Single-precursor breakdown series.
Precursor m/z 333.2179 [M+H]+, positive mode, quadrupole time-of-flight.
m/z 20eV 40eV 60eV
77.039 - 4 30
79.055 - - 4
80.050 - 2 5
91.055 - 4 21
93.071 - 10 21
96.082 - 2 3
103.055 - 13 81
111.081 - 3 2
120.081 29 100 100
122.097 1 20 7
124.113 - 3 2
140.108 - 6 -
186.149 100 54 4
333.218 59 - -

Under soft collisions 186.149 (C10H20NO2+) leads; under hard collisions 120.081 (C8H10N+) leads.
1. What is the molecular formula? C19H28N2O3
2. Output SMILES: CCOC1CC(O)C12CCN(C(=O)C(N)Cc1ccccc1)CC2
